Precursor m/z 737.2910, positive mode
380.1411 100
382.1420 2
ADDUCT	[2M+Na]+
NEUTRAL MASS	357.1511
FORMULA	C19H23N3O2S
PRECURSOR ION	C38H46N6NaO4S2+
INSTRUMENT	Bruker timsTOF Pro 2
COLLISION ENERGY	40 eV
CCS	262.8
